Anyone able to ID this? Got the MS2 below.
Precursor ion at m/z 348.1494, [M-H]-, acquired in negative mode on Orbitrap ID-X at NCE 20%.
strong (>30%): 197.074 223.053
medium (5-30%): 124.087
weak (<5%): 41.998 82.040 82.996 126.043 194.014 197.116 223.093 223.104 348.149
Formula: C16H23N5O2S
Smiles: CCCn1nccc1NC(=O)NC(CC)C(=O)NCc1cccs1
